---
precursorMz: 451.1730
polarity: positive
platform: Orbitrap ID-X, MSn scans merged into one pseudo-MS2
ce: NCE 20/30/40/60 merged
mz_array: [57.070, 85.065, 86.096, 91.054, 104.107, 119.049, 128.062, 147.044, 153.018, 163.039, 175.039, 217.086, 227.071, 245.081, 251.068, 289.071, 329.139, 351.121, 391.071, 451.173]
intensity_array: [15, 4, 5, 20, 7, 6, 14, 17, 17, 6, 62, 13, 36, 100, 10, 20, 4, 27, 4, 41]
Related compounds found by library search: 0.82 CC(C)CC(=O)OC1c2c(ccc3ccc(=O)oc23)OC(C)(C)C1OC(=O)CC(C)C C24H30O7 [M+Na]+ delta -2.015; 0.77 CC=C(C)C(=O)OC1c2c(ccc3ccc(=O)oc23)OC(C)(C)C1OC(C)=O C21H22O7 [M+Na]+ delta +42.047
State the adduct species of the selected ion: [M+Na]+
What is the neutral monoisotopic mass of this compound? 428.1835
Formula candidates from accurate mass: C24H28O7 (+0.6 ppm), C19H29ClN4O5 (+2.6 ppm), C23H23F3N4O (+3.2 ppm), C19H37ClO4S2 (+3.7 ppm); 77 CHNOPSFCl formulas within 5 ppm
Candidate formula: C24H28O7
What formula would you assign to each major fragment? 245.081 C14H13O4+, 227.071 C14H11O3+, 175.039 C10H7O3+
Diagnostic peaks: 91.054 = benzyl/tropylium, 57.070 = butyl cation
Please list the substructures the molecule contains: ester; benzene ring
Structure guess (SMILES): CC(C)=CC(=O)OC1c2c(ccc3ccc(=O)oc23)OC(C)(C)C1OC(=O)CC(C)C
Common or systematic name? [8,8-dimethyl-10-(3-methylbut-2-enoyloxy)-2-oxo-9,10-dihydropyrano[2,3-f]chromen-9-yl] 3-methylbutanoate
In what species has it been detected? Glehnia littoralis
